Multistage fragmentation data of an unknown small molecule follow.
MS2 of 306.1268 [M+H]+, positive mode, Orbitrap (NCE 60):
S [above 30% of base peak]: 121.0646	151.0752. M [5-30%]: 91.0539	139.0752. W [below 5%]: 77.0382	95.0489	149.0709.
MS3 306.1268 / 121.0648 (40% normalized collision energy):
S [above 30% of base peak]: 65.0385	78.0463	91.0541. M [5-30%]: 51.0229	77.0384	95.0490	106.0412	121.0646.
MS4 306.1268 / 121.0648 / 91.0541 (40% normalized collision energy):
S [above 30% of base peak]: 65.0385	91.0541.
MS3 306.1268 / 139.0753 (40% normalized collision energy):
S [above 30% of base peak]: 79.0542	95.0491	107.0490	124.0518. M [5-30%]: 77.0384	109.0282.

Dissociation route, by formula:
C15H20N3O2S+, minus C7H11N3OS gives C8H9O+, minus CH2O gives C7H7+
C15H20N3O2S+, minus C7H9N3S gives C8H11O2+
1. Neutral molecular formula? C15H19N3O2S
2. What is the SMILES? COc1ccc(CNc2nc(SC)ncc2C)c(OC)c1
